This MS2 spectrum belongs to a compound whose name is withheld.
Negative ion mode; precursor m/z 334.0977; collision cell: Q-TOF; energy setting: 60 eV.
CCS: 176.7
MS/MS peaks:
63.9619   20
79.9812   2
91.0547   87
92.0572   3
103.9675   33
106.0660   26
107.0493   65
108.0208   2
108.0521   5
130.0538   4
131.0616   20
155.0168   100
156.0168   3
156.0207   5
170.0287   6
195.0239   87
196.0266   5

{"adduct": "[M-H]-", "formula": "C14H17N5O3S", "smiles": "Cc1cccc(S(=O)(=O)Nc2[nH]nnc2C(=O)N2CCCC2)c1", "name": "3-methyl-N-[4-(pyrrolidine-1-carbonyl)-1H-1,2,3-triazol-5-yl]benzene-1-sulfonamide"}
